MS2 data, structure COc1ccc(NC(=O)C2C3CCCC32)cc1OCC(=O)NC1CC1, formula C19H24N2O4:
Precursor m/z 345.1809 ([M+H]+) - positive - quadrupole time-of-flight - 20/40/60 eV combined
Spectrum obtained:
> 79.054 : 27 C6H7+
> 81.070 : 54 C6H9+
> 108.045 : 8 C6H6NO+
> 109.065 : 100 C7H9O+
> 117.045 : 35
> 124.040 : 20
> 137.048 : 62 C7H7NO2+
> 139.063 : 19 C7H9NO2+
> 140.071 : 13 C7H10NO2+
> 145.040 : 38 C8H5N2O+
> 152.071 : 38 C8H10NO2+
> 248.129 : 63 C14H18NO3+
> 260.129 : 44 C15H18NO3+
> 288.123 : 9 C16H18NO4+
> 332.176 : 15 C18H24N2O4+
> 345.182 : 56 C19H25N2O4+
